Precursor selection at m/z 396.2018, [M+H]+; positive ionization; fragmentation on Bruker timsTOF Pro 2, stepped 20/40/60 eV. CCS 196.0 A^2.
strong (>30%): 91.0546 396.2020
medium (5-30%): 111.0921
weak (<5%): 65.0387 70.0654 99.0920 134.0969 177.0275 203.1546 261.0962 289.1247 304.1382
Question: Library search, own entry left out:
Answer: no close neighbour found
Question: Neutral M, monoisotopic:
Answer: 395.1933
Question: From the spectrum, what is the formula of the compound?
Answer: C19H24F3N5O
Question: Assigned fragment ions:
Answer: 304.1382 C12H17F3N5O+, 177.0275 C6H4F3N2O+, 134.0969 C9H12N+, 111.0921 C6H11N2+, 99.0920 C5H11N2+, 91.0546 C7H7+
Question: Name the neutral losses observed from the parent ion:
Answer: C7H8 (toluene) to 304.1382
Question: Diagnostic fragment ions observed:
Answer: 91.0546 = benzyl/tropylium
Question: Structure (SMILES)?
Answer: CN1CCN(Cc2ccccc2)C(CNC(=O)c2cc(C(F)(F)F)nn2C)C1
